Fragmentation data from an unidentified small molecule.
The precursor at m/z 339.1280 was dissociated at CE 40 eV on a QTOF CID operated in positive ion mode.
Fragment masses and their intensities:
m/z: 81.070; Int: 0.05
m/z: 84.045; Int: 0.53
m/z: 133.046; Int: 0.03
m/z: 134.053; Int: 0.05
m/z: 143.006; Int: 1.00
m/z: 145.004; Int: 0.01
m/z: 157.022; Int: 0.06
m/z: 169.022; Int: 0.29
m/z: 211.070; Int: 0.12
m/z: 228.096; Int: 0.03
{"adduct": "[M+H]+", "formula": "C17H20ClFN2O2", "smiles": "O=C1CCC(C(=O)NCC2(c3cccc(Cl)c3F)CCCC2)N1", "name": "(2R)-N-{[1-(3-chloro-2-fluorophenyl)cyclopentyl]methyl}-5-oxopyrrolidine-2-carboxamide"}
